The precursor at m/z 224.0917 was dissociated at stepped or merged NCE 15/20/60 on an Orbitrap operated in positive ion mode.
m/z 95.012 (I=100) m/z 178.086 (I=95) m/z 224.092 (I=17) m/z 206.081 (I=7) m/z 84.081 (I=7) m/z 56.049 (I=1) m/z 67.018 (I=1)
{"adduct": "[M+H]+", "candidate_formulas": "C11H13NO4 (-0.2 ppm), C9H15F2NOS (+0.8 ppm), C6H14ClN5O2 (+3.7 ppm)", "formula": "C11H13NO4", "fragments": "206.081 C11H12NO3+; 178.086 C10H12NO2+; 95.012 C5H3O2+; 84.081 C5H10N+", "name": "1-(furan-2-carbonyl)piperidine-2-carboxylic acid", "smiles": "O=C(O)C1CCCCN1C(=O)c1ccco1"}
